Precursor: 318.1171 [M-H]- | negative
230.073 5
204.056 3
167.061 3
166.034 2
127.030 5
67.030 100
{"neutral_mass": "319.1245", "formula": "C15H15F2N5O", "smiles": "CN(CCn1cccn1)C(=O)c1cccc2[nH]c(C(F)F)nc12", "instrument": "Orbitrap ID-X", "collision_energy": "60% (normalized)"}
